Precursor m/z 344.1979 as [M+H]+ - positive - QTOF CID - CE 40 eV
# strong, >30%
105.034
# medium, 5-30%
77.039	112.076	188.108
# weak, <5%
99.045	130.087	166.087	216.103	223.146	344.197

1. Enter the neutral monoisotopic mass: 343.1896
2. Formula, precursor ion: C19H26N3O3+
3. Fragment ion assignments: 216.103 C13H14NO2+; 188.108 C12H14NO+; 112.076 C6H10NO+; 105.034 C7H5O+; 77.039 C6H5+
4. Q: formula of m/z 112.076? C6H10NO+
5. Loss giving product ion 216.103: C6H12N2O
6. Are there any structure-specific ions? 105.034 = benzoyl, 77.039 = phenyl
7. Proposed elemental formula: C19H25N3O3
8. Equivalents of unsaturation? 9
9. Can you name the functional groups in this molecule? amide; lactam; benzene ring; piperidine
10. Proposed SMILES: CN1CC(NC(=O)C2CCCN(C(=O)c3ccccc3)C2)CCC1=O
11. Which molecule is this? 1-benzoyl-N-(1-methyl-6-oxopiperidin-3-yl)piperidine-3-carboxamide
